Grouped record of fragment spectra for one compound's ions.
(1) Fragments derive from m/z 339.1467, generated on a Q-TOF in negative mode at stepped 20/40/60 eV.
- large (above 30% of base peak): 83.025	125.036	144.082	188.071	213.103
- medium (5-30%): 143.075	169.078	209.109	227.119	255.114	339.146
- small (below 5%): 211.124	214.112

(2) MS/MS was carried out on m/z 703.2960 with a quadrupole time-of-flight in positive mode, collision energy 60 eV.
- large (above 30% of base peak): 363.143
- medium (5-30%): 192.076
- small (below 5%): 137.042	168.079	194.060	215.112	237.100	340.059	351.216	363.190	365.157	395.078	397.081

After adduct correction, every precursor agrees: 340.1540 from 339.1467 as [M-H]-, 340.1534 from 703.2960 as [2M+Na]+.
Assigned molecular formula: C18H20N4O3
Fragment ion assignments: from the [M-H]- precursor, 255.114 C15H15N2O2-, 213.103 C13H13N2O-, 144.082 C10H10N-, 125.036 C5H5N2O2-, 83.025 C3H3N2O-
Predicted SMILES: Cc1cc(C)c2cc(C(=O)N3CCOC(c4nnc(C)o4)C3)[nH]c2c1
